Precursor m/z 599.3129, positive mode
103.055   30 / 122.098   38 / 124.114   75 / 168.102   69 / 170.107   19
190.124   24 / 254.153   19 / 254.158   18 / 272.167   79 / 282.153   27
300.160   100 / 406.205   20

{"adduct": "[2M+H]+", "neutral_mass": "299.1521", "formula": "C18H21NO3", "precursor_ion": "C36H43N2O6+", "fragments": "300.160 C18H22NO3+; 282.153 C18H20NO2+; 272.167 C17H22NO2+; 190.124 C12H16NO+; 168.102 C9H14NO2+; 124.114 C8H14N+; 122.098 C8H12N+; 103.055 C8H7+", "rdbe": "9", "smiles": "O=C(O)C1CC2CCCCC2N1C(=O)C1Cc2ccccc21", "instrument": "Bruker timsTOF Pro 2", "collision_energy": "60 eV", "ccs": "247.7"}
